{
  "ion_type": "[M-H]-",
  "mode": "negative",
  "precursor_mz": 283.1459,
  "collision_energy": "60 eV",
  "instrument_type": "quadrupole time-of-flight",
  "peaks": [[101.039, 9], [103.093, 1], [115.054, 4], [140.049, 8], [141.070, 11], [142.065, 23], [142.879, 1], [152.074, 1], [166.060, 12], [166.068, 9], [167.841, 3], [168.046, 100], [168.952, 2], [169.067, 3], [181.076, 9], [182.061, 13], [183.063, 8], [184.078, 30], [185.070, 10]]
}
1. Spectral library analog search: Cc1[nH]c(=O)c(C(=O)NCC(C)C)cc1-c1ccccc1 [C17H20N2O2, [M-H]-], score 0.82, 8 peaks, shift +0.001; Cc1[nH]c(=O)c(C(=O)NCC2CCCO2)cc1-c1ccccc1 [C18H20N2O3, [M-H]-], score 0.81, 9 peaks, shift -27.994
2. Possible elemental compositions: C10H20N8S (0.0 ppm), C17H20N2O2 (+2.5 ppm), C15H25O3P (-3.4 ppm), C13H26ClFO3 (-8.0 ppm); 22 CHNOPSFCl formulas within 10 ppm
3. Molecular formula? C17H20N2O2
4. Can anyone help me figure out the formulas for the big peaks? 184.078 C12H10NO-; 168.046 C11H6NO-; 142.065 C10H8N-
5. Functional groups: amide, benzene ring, pyridine
6. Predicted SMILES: CCC(C)NC(=O)c1cc(-c2ccccc2)c(C)[nH]c1=O
